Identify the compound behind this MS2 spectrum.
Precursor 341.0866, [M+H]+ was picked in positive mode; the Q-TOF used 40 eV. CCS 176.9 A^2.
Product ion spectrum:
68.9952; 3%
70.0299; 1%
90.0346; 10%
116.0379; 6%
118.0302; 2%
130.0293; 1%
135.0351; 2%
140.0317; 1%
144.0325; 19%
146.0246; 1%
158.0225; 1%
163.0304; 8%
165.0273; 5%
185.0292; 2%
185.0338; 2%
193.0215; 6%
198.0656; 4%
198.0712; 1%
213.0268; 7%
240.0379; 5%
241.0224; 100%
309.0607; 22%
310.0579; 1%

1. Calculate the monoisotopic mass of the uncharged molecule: 340.0783
2. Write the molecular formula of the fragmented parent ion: C14H12F3N4O3+
3. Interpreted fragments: 309.0607 C13H8F3N4O2+, 213.0268 C9H4F3N2O+, 68.9952 CF3+
4. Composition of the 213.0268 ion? C9H4F3N2O+
5. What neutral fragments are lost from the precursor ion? CH4O (methanol) to 309.0607
6. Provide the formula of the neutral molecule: C14H11F3N4O3
7. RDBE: 10
8. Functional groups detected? methoxy, benzene ring, trifluoromethyl
9. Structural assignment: COC(C)c1noc(-c2ccc(-c3noc(C(F)(F)F)n3)cc2)n1
